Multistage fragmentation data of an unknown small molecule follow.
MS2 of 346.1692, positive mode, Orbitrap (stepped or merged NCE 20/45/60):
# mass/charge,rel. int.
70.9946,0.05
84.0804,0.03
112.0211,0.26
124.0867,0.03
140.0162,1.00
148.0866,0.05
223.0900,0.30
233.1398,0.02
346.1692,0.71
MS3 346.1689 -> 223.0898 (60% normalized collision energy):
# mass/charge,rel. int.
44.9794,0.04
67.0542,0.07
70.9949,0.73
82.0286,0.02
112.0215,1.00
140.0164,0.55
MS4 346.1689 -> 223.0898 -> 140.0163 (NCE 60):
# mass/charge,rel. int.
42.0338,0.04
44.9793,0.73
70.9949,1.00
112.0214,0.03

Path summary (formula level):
C17H24N5OS+ -(C6H9N3)-> C11H15N2OS+ -(C5H9N)-> C6H6NOS+
- Which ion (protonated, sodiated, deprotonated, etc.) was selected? [M+H]+
- Best-fit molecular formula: C17H23N5OS
- In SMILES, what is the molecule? Cc1cnc(N(C)C2CCCN(C(=O)c3sc(C)nc3C)C2)nc1
